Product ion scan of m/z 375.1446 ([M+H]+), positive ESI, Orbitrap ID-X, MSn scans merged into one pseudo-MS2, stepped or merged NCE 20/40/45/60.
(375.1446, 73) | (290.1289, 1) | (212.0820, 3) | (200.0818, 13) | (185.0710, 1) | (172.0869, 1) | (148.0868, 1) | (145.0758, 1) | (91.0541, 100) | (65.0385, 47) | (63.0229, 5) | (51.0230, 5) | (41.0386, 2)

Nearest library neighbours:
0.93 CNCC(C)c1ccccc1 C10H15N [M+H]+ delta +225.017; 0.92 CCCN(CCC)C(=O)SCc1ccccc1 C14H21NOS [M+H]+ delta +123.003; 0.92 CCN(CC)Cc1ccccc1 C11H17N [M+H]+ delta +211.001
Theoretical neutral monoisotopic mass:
374.1379
Which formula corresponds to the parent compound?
C21H18N4O3
Identify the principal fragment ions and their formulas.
91.0541 C7H7+
Diagnostic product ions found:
91.0541 = benzyl/tropylium
How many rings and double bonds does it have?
15
Functional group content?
ester, benzene ring, pyrazole, pyrimidine
Compound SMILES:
Cc1ccccc1-n1ncc2c(=O)n(CC(=O)OCc3ccccc3)cnc21
